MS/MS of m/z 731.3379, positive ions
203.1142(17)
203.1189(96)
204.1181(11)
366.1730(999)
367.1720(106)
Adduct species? [2M+H]+. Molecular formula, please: C20H20FN5O. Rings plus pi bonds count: 13. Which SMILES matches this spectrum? CC(Nc1ncnc2c(F)cccc12)c1ccc(NC(=O)NC2CC2)cc1. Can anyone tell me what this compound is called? 3-cyclopropyl-1-(4-{1-[(8-fluoroquinazolin-4-yl)amino]ethyl}phenyl)urea. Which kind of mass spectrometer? Bruker timsTOF Pro 2. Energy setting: 20 eV. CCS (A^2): 254.9.
